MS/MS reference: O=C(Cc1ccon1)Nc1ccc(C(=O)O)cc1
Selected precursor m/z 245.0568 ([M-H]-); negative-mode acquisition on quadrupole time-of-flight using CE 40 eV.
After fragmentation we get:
173.072 38 C10H9N2O-
162.020 91 C8H4NO3-
136.041 43 C7H6NO2-
118.029 999 C7H4NO-
92.050 502 C6H6N-
82.030 24 C4H4NO-
68.014 38 C3H2NO-
CCS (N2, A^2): 153.3
